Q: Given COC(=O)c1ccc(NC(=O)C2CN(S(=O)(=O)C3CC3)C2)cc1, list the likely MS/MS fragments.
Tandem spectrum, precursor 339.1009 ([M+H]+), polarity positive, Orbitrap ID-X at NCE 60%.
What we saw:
Intense: 55.018 [C3H3O+] 164.071 [C9H10NO2+]. Moderate: 41.038 [C3H5+] 120.044 [C7H6NO+] 122.060 [C7H8NO+] 130.065 [C9H8N+] 132.044 [C8H6NO+] 135.044 [C8H7O2+] 146.060 [C9H8NO+] 150.055 [C8H8NO2+] 174.055 [C10H8NO2+] 186.055 [C11H8NO2+].
